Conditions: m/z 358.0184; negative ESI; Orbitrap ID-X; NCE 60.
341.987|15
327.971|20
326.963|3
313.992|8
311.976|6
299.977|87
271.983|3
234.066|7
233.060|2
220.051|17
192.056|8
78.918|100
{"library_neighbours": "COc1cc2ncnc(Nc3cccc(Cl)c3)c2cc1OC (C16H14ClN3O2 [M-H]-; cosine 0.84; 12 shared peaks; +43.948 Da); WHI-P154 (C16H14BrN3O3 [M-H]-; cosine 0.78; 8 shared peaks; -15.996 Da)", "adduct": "[M-H]-", "formula": "C16H14BrN3O2", "class": "Organoheterocyclic compounds > Diazanaphthalenes > Benzodiazines", "groups": "methoxy; aniline nitrogen; benzene ring; pyrimidine; aryl bromide", "smiles": "COc1cc2c(Nc3cccc(Br)c3)ncnc2cc1OC"}
